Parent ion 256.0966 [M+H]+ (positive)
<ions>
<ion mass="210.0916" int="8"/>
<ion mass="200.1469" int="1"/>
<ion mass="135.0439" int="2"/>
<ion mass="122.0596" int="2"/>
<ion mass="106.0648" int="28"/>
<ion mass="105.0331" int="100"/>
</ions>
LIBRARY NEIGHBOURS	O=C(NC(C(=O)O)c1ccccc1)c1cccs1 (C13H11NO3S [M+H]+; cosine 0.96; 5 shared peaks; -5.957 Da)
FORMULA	C15H13NO3
CLASS	Benzoic acids and derivatives
SMILES	O=C(NC(C(=O)O)c1ccccc1)c1ccccc1
INSTRUMENT	Orbitrap ID-X
COLLISION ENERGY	20% (normalized)
